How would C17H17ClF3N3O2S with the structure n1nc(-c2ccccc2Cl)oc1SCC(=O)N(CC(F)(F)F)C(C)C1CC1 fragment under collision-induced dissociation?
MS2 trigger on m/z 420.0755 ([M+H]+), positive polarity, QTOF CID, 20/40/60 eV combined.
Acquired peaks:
69.070=15[C5H9+] 111.000=17[C6H4Cl+] 137.010=14 138.995=48 151.006=18[C7H4ClN2+] 179.001=41[C8H4ClN2O+] 193.017=16 352.013=100[C12H10ClF3N3O2S+] 420.076=44[C17H18ClF3N3O2S+]
CCS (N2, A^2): 192.6
